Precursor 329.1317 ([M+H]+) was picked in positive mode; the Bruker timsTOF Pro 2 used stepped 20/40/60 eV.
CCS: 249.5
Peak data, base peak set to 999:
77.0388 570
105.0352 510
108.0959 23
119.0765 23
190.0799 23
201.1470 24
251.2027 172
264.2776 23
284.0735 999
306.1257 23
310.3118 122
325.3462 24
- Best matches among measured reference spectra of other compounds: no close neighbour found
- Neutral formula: C18H20N2O2S
- What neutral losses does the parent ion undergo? C2H7N (dimethylamine or ethylamine) to 284.0735
- Which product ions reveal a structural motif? 105.0352 = benzoyl; 77.0388 = phenyl
- Please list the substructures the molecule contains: amide; benzene ring; thiophene
- Which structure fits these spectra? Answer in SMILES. CCNC(=O)c1c(NC(=O)c2ccccc2)sc2c1CCCC2
